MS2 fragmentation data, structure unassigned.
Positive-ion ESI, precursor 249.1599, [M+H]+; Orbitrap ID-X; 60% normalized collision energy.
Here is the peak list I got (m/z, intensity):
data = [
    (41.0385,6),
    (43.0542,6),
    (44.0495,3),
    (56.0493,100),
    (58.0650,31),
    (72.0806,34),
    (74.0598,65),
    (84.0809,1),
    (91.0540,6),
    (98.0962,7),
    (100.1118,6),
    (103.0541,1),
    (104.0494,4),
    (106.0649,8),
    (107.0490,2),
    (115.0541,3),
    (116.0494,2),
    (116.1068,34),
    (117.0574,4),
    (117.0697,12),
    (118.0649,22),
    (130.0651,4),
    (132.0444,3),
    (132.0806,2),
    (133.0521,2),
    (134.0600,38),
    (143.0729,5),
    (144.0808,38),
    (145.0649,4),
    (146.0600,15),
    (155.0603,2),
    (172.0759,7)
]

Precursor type [M+H]+; M(neutral) = 249.1599 - 1.0073 = 248.1526 Da.
5 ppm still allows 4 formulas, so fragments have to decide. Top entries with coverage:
C14H20N2O2 +0.6 ppm, 98%
C7H20N8S -2.2 ppm, 41%
C11H21FN2O3 -4.0 ppm, 61%
C9H21ClN6 +4.0 ppm, 47%
Fragment-based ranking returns C14H20N2O2; error = +0.6 ppm, RDBE = 6.
Fragment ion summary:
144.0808 C10H10N+, loss of C4H11NO2
134.0600 C8H8NO+, loss of C6H13NO
116.1068 C6H14NO+, loss of C8H7NO
74.0598 C3H8NO+, loss of C11H13NO
56.0493 C3H6N+, loss of C11H15NO2
Rough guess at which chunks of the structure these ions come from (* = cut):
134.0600 *Oc1cccc2[nH]ccc12
116.1068 *CC(O)CNC(C)C
74.0598 *CC(O)CN*
56.0493 *NC(C)C
The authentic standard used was pindolol, C14H20N2O2, SMILES CC(C)NCC(O)COc1cccc2[nH]ccc12.
Class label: Organoheterocyclic compounds > Indoles and derivatives > Indoles
